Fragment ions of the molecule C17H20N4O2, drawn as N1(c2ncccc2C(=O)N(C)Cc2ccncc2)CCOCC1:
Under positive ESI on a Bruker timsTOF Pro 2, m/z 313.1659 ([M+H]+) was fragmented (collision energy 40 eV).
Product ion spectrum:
161.072;100 (C9H9N2O+),
122.084;38 (C7H10N2+),
145.077;34 (C9H9N2+),
107.061;34 (C6H7N2+),
133.077;19 (C8H9N2+),
191.082;14 (C10H11N2O2+),
121.076;11 (C7H9N2+),
92.050;10 (C6H6N+),
147.055;5 (C8H7N2O+),
173.071;5 (C10H9N2O+),
80.049;4 (C5H6N+),
163.087;3 (C9H11N2O+),
119.061;3 (C7H7N2+),
135.092;2 (C8H11N2+),
91.054;2
CCS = 174.5
